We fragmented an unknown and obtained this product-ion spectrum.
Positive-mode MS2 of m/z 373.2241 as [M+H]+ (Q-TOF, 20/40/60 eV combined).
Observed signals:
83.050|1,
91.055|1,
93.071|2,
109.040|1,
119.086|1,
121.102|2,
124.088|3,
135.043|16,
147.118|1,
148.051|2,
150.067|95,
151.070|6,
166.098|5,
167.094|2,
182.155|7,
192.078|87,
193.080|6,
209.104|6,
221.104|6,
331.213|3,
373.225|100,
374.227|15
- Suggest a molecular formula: C20H28N4O3
- SMILES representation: c1(N(C)C(C)=O)ccc(NC(=O)N2CC3(CCC3)C2C2CCOCC2)cn1
